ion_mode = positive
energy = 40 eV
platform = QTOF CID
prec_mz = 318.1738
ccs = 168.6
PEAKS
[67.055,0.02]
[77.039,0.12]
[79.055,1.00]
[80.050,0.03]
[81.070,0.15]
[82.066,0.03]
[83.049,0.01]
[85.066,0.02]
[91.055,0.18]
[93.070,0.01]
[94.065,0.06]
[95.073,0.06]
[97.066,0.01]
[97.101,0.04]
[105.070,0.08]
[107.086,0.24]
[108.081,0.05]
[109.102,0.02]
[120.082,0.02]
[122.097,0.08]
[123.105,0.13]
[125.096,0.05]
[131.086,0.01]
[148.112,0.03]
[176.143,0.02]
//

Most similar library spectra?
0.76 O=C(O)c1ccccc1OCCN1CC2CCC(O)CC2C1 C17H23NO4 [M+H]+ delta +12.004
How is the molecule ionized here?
[M+H]+
Composition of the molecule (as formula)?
C15H27NO4S
From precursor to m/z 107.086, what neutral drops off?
C7H17NO4S
Structure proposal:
COCC1(S(=O)(=O)NC2CC(OCC)C23CCCC3)CC1
